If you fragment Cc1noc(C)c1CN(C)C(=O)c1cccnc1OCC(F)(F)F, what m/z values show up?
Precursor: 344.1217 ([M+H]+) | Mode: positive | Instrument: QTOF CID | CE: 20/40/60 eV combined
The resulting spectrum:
68.050 14
82.065 8
96.025 21
110.060 33
124.020 5
162.053 5
176.032 12
184.021 5
190.048 8
204.027 100
217.059 26
235.069 23
247.070 6
301.080 12
303.095 3
344.123 97
Collision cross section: 168.1
